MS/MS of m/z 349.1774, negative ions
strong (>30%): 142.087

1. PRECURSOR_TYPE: [M-H]-
2. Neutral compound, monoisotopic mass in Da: 350.1842
3. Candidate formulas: C18H26N2O5 (+1.4 ppm), C8H25ClF2N10O (-6.5 ppm), C13H24F2N6O3 (-8.9 ppm), C14H22N8O3 (+9.1 ppm); 43 CHNOPSFCl formulas within 10 ppm
4. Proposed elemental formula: C18H26N2O5
5. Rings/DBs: 7
6. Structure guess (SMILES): COc1ccc(OC)c(CCNC(=O)N2CCC(C)C(C(=O)O)C2)c1
7. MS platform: Bruker timsTOF Pro 2
8. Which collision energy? 20/40/60 eV combined
9. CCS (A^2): 192.0
